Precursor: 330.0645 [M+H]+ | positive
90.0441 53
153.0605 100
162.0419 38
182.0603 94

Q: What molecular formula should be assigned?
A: C16H12ClN3O3
Q: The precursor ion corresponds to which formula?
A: C16H13ClN3O3+
Q: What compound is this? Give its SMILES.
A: O=C(NCc1cccc(Cl)c1)c1ccc2[nH]c(=O)c(=O)[nH]c2c1
Q: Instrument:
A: Bruker timsTOF Pro 2
Q: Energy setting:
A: 60 eV
Q: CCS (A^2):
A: 199.5
